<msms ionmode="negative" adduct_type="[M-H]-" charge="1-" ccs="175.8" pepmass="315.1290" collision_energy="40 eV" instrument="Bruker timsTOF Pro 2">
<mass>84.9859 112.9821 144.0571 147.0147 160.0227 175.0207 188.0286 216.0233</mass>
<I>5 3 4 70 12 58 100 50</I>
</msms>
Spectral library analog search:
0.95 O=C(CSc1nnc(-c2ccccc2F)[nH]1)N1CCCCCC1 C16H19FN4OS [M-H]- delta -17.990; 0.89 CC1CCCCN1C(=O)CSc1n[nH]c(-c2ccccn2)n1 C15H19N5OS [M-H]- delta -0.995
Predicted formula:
C16H20N4OS
What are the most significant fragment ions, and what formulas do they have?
216.0233 C10H6N3OS-, 188.0286 C9H6N3S-, 144.0571 C8H6N3-, 84.9859 C2HN2S-
Assigned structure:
CC1CCCN(C(=O)CSc2nnc(-c3ccccc3)[nH]2)C1
Identify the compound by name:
1-(3-methylpiperidin-1-yl)-2-[(5-phenyl-4H-1,2,4-triazol-3-yl)sulfanyl]ethan-1-one
